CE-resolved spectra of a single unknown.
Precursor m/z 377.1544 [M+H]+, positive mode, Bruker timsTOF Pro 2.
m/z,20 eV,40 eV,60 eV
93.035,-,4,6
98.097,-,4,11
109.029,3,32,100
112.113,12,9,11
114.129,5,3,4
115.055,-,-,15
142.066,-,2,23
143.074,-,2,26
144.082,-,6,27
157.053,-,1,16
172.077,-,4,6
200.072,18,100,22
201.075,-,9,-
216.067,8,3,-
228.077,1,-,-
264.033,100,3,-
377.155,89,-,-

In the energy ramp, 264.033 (C12H10NO4S+) starts as the base peak and 109.029 (C6H5O2+) ends as it.
fragments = 264.033 C12H10NO4S+, 200.072 C12H10NO2+, 144.082 C10H10N+, 143.074 C10H9N+, 142.066 C10H8N+, 112.113 C7H14N+, 109.029 C6H5O2+, 98.097 C6H12N+
formula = C19H24N2O4S
smiles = Cc1ccoc1C(=O)Nc1ccc(S(=O)(=O)N2CC(C)CC(C)C2)cc1
